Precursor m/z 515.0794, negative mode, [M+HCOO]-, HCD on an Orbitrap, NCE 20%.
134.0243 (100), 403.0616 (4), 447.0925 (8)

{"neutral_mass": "470.0814", "candidate_formulas": "C22H18F4O5S (+0.2 ppm), C20H12F6N4O3 (-0.3 ppm), C19H19F5O6S (-2.2 ppm); 219 CHNOPSFCl formulas within 5 ppm", "formula": "C20H12F6N4O3", "fragments": "134.0243 C7H4NO2-", "smiles": "O=C(Nc1cnn(Cc2ccc(C(F)(F)F)cc2C(F)(F)F)c1)c1cc(-c2ccco2)on1", "name": "Ceapin-A7"}
